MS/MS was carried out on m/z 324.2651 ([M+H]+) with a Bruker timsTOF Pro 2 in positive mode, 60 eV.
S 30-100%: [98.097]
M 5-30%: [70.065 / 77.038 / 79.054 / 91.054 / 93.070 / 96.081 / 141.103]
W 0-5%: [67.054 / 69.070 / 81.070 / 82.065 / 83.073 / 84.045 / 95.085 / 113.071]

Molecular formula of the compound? C18H33N3O2
Deduced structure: N(C(=O)NC1CCN(C)CC1)C1CC(OCC)C12CCCCC2
